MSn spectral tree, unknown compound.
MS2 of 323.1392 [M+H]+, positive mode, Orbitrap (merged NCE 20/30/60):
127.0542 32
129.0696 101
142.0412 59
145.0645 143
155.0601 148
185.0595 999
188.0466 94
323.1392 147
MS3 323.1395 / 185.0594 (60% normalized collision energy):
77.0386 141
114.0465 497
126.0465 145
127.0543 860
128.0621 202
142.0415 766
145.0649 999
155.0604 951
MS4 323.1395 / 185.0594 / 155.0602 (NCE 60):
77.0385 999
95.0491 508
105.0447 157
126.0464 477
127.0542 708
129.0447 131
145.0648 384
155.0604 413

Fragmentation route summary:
C19H19N2O3+, minus C7H10N2O gives C12H9O2+
Formula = C19H18N2O3
Smiles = COc1cc2ccccc2cc1C(=O)Nc1onc2c1CCCC2
